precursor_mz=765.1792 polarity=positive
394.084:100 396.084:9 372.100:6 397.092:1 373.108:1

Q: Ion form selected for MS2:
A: [2M+Na]+
Q: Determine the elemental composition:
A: C18H17N3O4S
Q: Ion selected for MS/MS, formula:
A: C36H34N6NaO8S2+
Q: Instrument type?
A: Bruker timsTOF Pro 2
Q: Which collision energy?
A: 60 eV
Q: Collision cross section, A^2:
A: 255.6
